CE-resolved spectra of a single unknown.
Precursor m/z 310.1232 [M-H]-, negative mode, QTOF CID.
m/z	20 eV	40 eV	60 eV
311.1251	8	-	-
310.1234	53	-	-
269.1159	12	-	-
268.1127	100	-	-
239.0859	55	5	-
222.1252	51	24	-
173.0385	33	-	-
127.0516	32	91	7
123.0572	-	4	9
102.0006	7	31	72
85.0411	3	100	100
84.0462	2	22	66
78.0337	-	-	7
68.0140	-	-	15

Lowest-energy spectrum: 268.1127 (C12H18N3O2S-) on top. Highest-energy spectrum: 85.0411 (C3H5N2O-) on top.
{"fragments": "268.1127 C12H18N3O2S-; 239.0859 C11H15N2O2S-; 222.1252 C11H16N3O2-; 173.0385 C6H9N2O2S-; 127.0516 C5H7N2O2-; 102.0006 C3H4NOS-; 85.0411 C3H5N2O-; 84.0462 C4H6NO-", "formula": "C14H21N3O3S", "smiles": "CC(=O)N1CSCC1C(=O)NC(C)(C)c1c(C)noc1C"}
